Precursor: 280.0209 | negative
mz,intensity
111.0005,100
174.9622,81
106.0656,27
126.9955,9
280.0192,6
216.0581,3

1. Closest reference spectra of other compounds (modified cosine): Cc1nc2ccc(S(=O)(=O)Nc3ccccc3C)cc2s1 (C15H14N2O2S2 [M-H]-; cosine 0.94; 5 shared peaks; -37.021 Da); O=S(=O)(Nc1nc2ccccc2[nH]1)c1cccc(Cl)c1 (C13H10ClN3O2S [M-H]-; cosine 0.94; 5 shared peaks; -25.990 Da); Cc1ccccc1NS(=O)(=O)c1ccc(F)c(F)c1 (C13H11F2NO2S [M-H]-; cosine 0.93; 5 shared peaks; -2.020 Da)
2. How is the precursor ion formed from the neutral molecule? [M-H]-
3. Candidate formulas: C13H12ClNO2S (+1.6 ppm), C9H10F2NO5P (+6.1 ppm), C7H12F4NO2PS (+6.9 ppm), C8H6F3N3O5 (+7.9 ppm); 49 CHNOPSFCl formulas within 10 ppm
4. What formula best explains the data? C13H12ClNO2S
5. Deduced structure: c1cc(Cl)ccc1S(=O)(=O)Nc1ccccc1C
6. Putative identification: 4-chloro-N-(2-methylphenyl)benzene-1-sulfonamide
7. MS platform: Bruker timsTOF Pro 2
8. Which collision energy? 40 eV
9. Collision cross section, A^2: 159.5
